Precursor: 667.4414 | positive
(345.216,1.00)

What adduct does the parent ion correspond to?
[2M+Na]+
Q: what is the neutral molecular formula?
C18H30N2O3
Instrument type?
Bruker timsTOF Pro 2
Which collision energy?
40 eV
Collision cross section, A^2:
257.8
